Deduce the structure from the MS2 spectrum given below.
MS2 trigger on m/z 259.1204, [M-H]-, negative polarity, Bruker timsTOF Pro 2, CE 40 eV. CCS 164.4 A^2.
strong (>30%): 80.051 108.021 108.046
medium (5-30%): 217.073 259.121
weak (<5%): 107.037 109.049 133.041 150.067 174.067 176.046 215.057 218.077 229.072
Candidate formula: C13H16N4O2. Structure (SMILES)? Cc1cc(C(=O)Nc2ccnn2C(C)C)cc(O)n1.
